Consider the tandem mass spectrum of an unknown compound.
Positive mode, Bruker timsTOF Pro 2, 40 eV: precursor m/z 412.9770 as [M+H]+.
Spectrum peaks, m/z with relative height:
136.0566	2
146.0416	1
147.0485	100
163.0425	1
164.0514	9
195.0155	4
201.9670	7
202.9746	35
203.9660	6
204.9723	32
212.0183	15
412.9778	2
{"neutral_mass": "411.9693", "precursor_ion": "C16H12BrF2N2O2S+", "fragments": "212.0183 C9H7FNO2S+", "formula": "C16H11BrF2N2O2S", "rdbe": "11", "groups": "aniline nitrogen, sulfonamide, benzene ring, pyridine, aryl fluoride, aryl bromide", "smiles": "CN(c1ccc(Br)cc1F)S(=O)(=O)c1cnc2ccc(F)cc2c1"}
